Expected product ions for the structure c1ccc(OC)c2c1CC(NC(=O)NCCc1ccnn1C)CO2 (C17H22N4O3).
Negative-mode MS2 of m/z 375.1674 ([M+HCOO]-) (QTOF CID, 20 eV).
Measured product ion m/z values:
        mass/charge  Relative intensity                 ion
===========================================================
           167.0942                  62           C7H11N4O-
           178.0867                 140          C10H12NO2-
           221.0936                 398         C11H13N2O3-
           329.1625                 999         C17H21N4O3-
           375.1679                  41
Ion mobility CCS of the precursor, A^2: 197.7
